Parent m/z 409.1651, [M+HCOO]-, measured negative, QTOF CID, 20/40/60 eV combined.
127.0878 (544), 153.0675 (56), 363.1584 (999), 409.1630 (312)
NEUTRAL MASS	364.1666
CANDIDATE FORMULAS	C18H25ClN4O2 (+0.8 ppm), C16H24N6O2S (-3.4 ppm), C15H29ClN4O2S (-8.5 ppm); 71 CHNOPSFCl formulas within 10 ppm
FORMULA	C18H25ClN4O2
FRAGMENTS	363.1584 C18H24ClN4O2-; 153.0675 C7H9N2O2-; 127.0878 C6H11N2O-
NEUTRAL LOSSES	CH2O2 (formic acid from the adduct) to 363.1584
SMILES	O=C(NCCNC(=O)C1CC1)NC1CCCN(c2ccccc2Cl)C1
